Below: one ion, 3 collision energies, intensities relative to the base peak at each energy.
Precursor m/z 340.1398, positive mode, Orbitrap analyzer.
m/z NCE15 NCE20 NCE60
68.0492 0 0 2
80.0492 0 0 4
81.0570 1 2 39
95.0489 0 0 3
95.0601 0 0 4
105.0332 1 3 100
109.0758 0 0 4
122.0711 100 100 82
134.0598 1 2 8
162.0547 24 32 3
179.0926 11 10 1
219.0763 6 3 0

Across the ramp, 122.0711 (C6H8N3+) is the base peak at the low end and 105.0332 (C7H5O+) at the high end.
The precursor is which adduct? [M+H]+. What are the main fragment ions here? 179.0926 C8H11N4O+; 162.0547 C9H8NO2+; 122.0711 C6H8N3+; 105.0332 C7H5O+; 81.0570 C5H7N+. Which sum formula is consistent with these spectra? C17H17N5O3. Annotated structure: Cn1cccc1-c1noc(CNC(=O)CNC(=O)c2ccccc2)n1.
